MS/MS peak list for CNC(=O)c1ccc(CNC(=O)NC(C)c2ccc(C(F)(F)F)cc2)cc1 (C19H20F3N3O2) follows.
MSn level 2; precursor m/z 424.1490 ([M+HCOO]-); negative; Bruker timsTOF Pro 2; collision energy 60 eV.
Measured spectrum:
# dominant
145.028 [C7H4F3-]
# intermediate
134.061 [C8H8NO-]	199.021
# minor
148.078	174.034
CCS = 198.4
